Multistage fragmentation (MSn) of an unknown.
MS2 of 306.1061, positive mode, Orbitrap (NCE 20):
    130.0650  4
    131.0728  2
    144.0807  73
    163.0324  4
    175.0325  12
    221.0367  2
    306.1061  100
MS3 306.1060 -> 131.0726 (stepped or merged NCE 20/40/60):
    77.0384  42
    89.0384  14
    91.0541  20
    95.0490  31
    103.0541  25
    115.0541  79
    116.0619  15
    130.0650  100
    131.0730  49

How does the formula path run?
C18H16N3S+ -(C9H7N2S)-> C9H9N+
Ion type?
[M+H]+
Empirical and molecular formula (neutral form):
C18H15N3S
Report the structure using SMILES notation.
Cc1cc2ccccc2n1Cc1nnc(-c2ccccc2)s1
What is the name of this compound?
2-methyl-1-[(5-phenyl-1,3,4-thiadiazol-2-yl)methyl]-1H-indole
